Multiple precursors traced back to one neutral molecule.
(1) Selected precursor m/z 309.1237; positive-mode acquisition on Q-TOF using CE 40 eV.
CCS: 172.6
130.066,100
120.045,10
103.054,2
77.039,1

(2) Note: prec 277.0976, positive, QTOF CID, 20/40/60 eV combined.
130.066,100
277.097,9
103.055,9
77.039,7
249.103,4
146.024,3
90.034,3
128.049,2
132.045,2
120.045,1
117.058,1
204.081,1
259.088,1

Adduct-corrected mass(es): 308.1164 from 309.1237 as [M+H]+; 308.1165 from 277.0976 as [M+H-CH3OH]+.
FORMULA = C18H16N2O3
FRAGMENTS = from the [M+H-CH3OH]+ precursor, 249.103 C16H13N2O+; 146.024 C8H4NO2+; 130.066 C9H8N+; 77.039 C6H5+
CLASS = Benzene and substituted derivatives
SMILES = COC(=O)c1ccccc1NC(=O)Cc1c[nH]c2ccccc12
